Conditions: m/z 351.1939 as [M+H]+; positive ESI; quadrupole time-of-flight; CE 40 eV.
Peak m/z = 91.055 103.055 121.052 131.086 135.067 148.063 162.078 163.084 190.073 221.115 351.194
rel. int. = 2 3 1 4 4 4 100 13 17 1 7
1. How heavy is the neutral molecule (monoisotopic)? 350.1855
2. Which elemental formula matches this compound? C19H22N6O
3. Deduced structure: CN(CC1(c2ccccc2)CC1)C(=O)CN(C)c1ncnc2nc[nH]c12
